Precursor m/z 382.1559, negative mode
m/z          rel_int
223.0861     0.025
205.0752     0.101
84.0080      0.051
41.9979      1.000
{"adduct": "[M-H]-", "neutral_mass": "383.1634", "candidate_formulas": "C24H21N3O2 (-0.5 ppm), C9H22F5N9S (-1.9 ppm), C15H29NO8S (+4.7 ppm); 43 CHNOPSFCl formulas within 5 ppm", "formula": "C24H21N3O2", "precursor_ion": "C24H20N3O2-", "fragments": "41.9979 CNO-", "rdbe": "16", "smiles": "O=C(NC(CO)Cc1ccccc1)c1cc(-c2ccccn2)nc2ccccc12", "instrument": "Orbitrap ID-X", "collision_energy": "60% (normalized)"}
